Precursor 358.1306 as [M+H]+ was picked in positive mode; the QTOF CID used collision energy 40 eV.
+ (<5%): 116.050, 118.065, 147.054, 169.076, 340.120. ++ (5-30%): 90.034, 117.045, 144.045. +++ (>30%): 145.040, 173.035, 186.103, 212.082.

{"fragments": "212.082 C12H10N3O+; 186.103 C11H12N3+; 145.040 C8H5N2O+", "formula": "C20H15N5O2", "groups": "amide, benzene ring, pyrimidine", "smiles": "c1cc(NC(=O)c2n[nH]c(=O)c3ccccc23)cc(-c2ccnc(C)n2)c1"}
